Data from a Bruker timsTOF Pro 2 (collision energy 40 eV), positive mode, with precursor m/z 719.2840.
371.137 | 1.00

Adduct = [2M+Na]+
Formula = C21H20N2O3
Precursor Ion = C42H40N4NaO6+
Fragments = 371.137 C21H20N2NaO3+
